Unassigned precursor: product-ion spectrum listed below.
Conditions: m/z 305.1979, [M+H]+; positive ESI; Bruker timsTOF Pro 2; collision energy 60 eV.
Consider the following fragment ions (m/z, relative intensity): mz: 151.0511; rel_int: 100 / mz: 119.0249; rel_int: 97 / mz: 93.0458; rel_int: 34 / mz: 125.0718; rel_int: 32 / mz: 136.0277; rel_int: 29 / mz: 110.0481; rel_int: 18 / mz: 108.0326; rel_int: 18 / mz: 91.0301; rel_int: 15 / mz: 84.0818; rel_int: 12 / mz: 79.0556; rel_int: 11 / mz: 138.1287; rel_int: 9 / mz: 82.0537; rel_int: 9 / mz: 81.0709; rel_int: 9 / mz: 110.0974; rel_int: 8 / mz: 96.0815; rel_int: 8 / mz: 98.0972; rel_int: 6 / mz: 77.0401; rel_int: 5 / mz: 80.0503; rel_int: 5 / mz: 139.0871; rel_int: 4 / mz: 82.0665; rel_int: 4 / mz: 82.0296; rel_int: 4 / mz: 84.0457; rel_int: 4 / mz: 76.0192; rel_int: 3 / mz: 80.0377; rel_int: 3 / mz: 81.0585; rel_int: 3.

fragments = 151.0511 C7H7N2O2+; 136.0277 C6H4N2O2+; 125.0718 C6H9N2O+; 119.0249 C6H3N2O+; 93.0458 C5H5N2+
formula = C16H24N4O2
rdbe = 7
groups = methoxy, tertiary amine, urea, pyridine, piperidine
smiles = COc1cc(NC(=O)NCC2CCCCN2C2CC2)ccn1
